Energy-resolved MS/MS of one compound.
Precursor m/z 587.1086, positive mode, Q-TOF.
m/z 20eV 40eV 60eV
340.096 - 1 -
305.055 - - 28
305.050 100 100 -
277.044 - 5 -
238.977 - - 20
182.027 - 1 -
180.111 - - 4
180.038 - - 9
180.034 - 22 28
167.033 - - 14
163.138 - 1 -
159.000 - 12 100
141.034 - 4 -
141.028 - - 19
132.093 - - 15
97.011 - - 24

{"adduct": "[2M+Na]+", "fragments": "305.050 C11H14N4NaOS2+, 97.011 C5H5S+", "formula": "C11H14N4OS2", "smiles": "c1csc(Cn2nnnc2SCC2CCCO2)c1"}
